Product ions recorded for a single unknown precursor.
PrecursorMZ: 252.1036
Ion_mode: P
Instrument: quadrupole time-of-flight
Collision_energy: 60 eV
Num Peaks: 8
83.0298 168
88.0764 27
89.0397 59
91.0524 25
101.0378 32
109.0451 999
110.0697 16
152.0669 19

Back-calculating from [M+H-NH3]+, 252.1036 + 16.0193 yields a neutral mass of 268.1229 Da.
Formula: C13H17FN2O3, +2.1 ppm, RDBE 6 (one of 20 candidates at 10 ppm).
Here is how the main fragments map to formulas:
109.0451 C7H6F+, loss of C6H9NO3; fluorobenzyl
101.0378 C8H5+, loss of C5H10FNO3
These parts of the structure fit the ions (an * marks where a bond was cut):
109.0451 *Cc1ccc(F)cc1
Verdict: COCCN(CC(N)=O)C(=O)Cc1ccc(F)cc1 (formula C13H17FN2O3).
